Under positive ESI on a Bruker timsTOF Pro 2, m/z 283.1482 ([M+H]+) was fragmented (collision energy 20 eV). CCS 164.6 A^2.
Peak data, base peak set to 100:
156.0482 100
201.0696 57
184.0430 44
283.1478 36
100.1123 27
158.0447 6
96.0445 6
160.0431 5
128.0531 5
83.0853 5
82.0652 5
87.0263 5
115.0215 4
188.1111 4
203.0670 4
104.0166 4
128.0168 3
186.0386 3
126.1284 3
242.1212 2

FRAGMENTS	201.0696 C8H13N2O2S+, 184.0430 C8H10NO2S+, 156.0482 C7H10NOS+, 100.1123 C6H14N+, 96.0445 C5H6NO+
FORMULA	C14H22N2O2S
GROUPS	amide; thioether
SMILES	Cc1cc(CSC(C)C(=O)NC2CCCCC2)on1
